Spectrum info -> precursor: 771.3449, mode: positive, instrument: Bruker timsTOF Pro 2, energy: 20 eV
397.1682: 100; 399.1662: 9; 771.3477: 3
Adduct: [2M+Na]+
Formula: C19H26N4O2S
Precursor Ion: C38H52N8NaO4S2+
